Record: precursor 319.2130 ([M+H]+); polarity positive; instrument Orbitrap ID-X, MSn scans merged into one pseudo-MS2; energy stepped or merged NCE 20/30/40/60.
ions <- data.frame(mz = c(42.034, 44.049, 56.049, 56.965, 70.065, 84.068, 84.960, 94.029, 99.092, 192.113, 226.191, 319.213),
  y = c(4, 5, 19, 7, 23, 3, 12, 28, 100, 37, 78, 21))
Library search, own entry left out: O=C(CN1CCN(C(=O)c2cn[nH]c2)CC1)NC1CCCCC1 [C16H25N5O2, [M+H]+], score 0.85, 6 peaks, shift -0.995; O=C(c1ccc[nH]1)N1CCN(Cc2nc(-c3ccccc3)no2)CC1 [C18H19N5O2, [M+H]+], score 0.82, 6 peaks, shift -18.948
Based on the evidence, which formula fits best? C17H26N4O2
Fragment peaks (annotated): 226.191 C12H24N3O+; 192.113 C10H14N3O+; 99.092 C5H11N2+
Canonical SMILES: CC1CCCCN1C(=O)CN1CCN(C(=O)c2ccc[nH]2)CC1
